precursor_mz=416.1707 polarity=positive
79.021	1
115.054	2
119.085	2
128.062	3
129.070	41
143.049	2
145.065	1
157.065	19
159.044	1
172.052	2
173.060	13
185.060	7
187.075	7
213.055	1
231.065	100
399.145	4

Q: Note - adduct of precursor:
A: [M+NH4]+
Q: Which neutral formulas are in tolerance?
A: C19H22F3N2O2P (-0.6 ppm), C22H22O7 (+0.8 ppm), C16H18N10OS (-4.3 ppm), C15H24F6O3S (+4.6 ppm), C18H21F3N4OS (-4.9 ppm); 78 CHNOPSFCl formulas within 5 ppm
Q: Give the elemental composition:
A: C22H22O7
Q: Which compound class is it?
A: Lignan lactones
Q: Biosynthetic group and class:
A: Shikimates and Phenylpropanoids / Lignans
Q: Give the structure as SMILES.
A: c12cc3c(cc1CC1COC(=O)C1C2c1cc(OC)c(OC)c(OC)c1)OCO3
Q: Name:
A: Deoxypodophyllotoxin
Q: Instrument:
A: Orbitrap ID-X
Q: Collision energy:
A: NCE 15/20/60 merged
